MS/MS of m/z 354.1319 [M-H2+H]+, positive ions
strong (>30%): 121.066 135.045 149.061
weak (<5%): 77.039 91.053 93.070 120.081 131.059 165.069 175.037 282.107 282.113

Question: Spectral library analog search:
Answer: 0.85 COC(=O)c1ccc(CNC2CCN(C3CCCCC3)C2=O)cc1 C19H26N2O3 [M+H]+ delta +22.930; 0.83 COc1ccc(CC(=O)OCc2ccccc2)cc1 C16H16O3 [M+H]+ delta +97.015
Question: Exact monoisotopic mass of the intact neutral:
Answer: 355.1420
Question: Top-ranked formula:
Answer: C20H21NO5
Question: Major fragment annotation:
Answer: 149.061 C9H9O2+; 135.045 C8H7O2+; 121.066 C8H9O+
Question: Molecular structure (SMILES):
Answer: O=C(CCc1ccc2c(c1)OCO2)N(C)Cc1ccc(C(=O)OC)cc1
Question: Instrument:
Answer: Bruker timsTOF Pro 2
Question: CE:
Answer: 40 eV
Question: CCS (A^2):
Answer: 192.8
